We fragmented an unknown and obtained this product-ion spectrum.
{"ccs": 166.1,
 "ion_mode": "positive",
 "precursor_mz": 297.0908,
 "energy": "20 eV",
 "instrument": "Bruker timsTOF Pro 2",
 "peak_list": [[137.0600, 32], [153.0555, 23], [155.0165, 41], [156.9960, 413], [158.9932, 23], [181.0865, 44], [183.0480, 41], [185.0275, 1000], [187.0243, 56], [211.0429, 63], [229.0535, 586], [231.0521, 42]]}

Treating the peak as [M+H]+ leaves a neutral of 297.0908 - 1.0073 = 296.0835 Da.
Formula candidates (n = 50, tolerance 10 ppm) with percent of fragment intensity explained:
C13H16N2O4S +1.5 ppm, 97%
C11H18F2N2OS2 +2.2 ppm, 95%
C8H17ClN6O2S +4.4 ppm, 97%
Tied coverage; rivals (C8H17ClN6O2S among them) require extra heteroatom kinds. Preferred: C13H16N2O4S, +1.5 ppm, RDBE 7.
My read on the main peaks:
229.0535 C10H13O4S+, loss of C3H4N2
211.0429 C10H11O3S+, loss of C3H6N2O
185.0275 C8H9O3S+, loss of C5H8N2O
183.0480 C9H11O2S+, loss of C4H6N2O2
155.0165 C7H7O2S+, loss of C6H10N2O2
ID: CCOc1ccc(S(=O)(=O)n2ccnc2)c(OCC)c1  FORMULA: C13H16N2O4S
